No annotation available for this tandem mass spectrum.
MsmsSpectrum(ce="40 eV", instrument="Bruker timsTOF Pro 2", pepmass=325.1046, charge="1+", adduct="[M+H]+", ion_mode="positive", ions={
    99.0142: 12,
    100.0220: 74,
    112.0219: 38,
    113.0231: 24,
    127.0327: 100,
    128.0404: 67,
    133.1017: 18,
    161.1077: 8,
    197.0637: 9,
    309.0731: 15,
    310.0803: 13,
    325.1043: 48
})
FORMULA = C15H20N2O2S2
SMILES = S(=O)(=O)(NCc1scnc1C)c1ccc(C(C)(C)C)cc1
